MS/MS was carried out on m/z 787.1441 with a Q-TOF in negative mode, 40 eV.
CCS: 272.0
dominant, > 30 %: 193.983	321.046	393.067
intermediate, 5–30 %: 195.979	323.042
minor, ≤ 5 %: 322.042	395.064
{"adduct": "[2M-H]-", "formula": "C18H19ClN2O4S", "precursor_ion": "C36H37Cl2N4O8S2-"}
